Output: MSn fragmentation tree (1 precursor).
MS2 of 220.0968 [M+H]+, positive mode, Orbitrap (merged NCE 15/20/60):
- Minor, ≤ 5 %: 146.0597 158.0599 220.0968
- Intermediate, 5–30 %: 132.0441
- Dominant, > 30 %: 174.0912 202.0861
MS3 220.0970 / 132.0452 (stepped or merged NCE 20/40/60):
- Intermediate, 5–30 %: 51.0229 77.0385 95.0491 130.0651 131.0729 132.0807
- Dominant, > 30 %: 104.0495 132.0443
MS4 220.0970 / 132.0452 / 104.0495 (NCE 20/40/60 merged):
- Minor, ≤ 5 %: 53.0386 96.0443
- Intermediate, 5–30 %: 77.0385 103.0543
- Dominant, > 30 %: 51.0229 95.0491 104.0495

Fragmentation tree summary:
C12H14NO3+, minus C4H8O2 gives C8H6NO+, minus CO gives C7H6N+
FORMULA: C12H13NO3
NAME: 3-(2-oxo-1,2,3,4-tetrahydroquinolin-3-yl)propanoic acid
SMILES: C(=O)(O)CCC1Cc2ccccc2NC1=O
